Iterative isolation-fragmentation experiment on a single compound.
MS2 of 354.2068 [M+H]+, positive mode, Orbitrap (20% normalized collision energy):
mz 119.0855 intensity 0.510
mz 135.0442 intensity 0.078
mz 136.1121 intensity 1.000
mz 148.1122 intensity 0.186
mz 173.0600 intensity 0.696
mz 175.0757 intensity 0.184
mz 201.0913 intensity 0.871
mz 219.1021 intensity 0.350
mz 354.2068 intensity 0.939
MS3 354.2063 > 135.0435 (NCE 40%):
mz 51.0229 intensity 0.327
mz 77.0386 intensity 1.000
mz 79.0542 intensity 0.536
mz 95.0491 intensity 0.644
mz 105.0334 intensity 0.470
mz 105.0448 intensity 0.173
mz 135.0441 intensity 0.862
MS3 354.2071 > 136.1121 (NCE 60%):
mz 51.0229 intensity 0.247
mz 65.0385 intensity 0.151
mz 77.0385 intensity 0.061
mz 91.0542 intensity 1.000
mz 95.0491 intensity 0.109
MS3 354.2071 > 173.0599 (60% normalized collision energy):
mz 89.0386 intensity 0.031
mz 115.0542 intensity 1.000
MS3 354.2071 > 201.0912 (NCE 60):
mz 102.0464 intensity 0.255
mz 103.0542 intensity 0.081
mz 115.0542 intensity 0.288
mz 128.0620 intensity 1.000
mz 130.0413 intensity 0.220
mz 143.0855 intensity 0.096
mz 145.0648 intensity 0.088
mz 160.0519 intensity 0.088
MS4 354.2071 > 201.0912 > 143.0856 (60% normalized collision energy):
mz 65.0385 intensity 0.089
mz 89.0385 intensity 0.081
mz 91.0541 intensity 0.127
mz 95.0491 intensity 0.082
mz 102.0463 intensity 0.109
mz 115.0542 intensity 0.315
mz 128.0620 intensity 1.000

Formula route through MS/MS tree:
C22H28NO3+ -(C14H21NO)-> C8H7O2+
C22H28NO3+ -(C13H14O3)-> C9H14N+
C22H28NO3+ -(C11H19NO)-> C11H9O2+
C22H28NO3+ -(C9H15NO)-> C13H13O2+ -(C2H2O2)-> C11H11+
- Which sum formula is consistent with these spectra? C22H27NO3
- Please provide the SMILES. CC(CNCC1(c2ccc3c(c2)OCO3)CCOCC1)c1ccccc1
